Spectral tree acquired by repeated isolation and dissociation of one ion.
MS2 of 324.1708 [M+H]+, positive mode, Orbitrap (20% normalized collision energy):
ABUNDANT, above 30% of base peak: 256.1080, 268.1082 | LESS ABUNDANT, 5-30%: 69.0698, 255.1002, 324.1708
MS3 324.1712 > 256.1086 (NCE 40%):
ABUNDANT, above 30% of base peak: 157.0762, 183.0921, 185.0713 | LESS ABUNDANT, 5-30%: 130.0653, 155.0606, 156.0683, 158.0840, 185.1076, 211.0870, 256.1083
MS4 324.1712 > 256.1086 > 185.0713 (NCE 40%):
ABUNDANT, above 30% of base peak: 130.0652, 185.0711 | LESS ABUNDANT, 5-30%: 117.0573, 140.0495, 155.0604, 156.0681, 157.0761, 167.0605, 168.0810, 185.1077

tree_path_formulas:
C19H22N3O2+ -(C5H8)-> C14H14N3O2+ -(C3H5NO)-> C11H9N2O+
formula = C19H21N3O2
class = Organic acids and derivatives > Carboxylic acids and derivatives > Amino acids, peptides, and analogues
smiles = C=CC(C)(C)c1[nH]c2ccccc2c1C=C1NC(=O)C(C)NC1=O
name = neoechinulin A
